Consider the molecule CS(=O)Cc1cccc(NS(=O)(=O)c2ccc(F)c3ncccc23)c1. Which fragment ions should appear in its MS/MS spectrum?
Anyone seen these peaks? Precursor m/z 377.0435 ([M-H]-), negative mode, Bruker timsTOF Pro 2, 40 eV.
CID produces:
m/z = 63.9629, y = 6, label = O2S-; m/z = 104.0508, y = 2, label = C7H6N-; m/z = 105.0588, y = 3, label = C7H7N-; m/z = 120.0436, y = 3; m/z = 184.0569, y = 2;
m/z = 248.0752, y = 7; m/z = 249.0841, y = 100; m/z = 314.0528, y = 26, label = C16H11FN2O2S-
